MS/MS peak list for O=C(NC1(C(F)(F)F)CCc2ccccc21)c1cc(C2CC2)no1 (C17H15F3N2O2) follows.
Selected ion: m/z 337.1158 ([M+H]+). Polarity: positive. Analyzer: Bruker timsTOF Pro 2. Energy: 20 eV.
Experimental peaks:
Ion m/z: 108.046 110.059 153.066 185.058
abundance: 113 50 999 843
ann: - [C6H8NO+] [C7H9N2O2+] [C10H8F3+]
